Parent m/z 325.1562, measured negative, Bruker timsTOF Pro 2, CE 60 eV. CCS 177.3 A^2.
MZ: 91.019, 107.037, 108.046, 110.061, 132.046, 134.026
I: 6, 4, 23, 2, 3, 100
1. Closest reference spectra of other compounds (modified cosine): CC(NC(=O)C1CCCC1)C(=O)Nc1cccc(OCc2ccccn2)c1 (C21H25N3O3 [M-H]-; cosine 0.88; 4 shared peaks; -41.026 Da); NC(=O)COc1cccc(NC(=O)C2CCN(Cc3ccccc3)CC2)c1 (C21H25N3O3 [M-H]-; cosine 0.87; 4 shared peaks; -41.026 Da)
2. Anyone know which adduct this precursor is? [M-H]-
3. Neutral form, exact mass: 326.1630
4. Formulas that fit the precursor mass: C19H22N2O3 (+1.3 ppm), C14H25F3N2OS (-1.5 ppm), C16H26ClF3O (+3.2 ppm), C14H22F4N2O2 (+5.3 ppm), C17H19FN6 (-6.3 ppm); 39 CHNOPSFCl formulas within 10 ppm
5. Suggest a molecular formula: C19H22N2O3
6. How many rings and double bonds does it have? 10
7. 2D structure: c1c(NC(=O)C(C)C)cccc1OCc1cccc(NC(C)=O)c1
